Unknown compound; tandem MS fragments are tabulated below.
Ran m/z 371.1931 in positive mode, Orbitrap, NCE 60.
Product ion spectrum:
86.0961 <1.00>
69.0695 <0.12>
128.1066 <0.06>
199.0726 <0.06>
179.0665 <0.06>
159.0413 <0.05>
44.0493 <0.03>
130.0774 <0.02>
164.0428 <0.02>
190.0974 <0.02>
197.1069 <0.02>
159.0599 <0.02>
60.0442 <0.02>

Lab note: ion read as [M+H]+, so M = 371.1931 - 1.0073 = 370.1858 Da.
Formula: C19H25F3N2O2, -2.7 ppm, RDBE 7 (one of 33 candidates at 5 ppm).
Annotated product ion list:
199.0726 C11H10F3+, loss of C8H16N2O2
179.0665 C11H9F2+, loss of C8H17FN2O2
128.1066 C7H14NO+, loss of C12H12F3NO
86.0961 C5H12N+, loss of C14H14F3NO2; leucine/isoleucine immonium
69.0695 C5H9+, loss of C14H17F3N2O2
Annotation: CCC(C)C(NC(C)=O)C(=O)NC1CC(c2ccc(C(F)(F)F)cc2)C1, C19H25F3N2O2
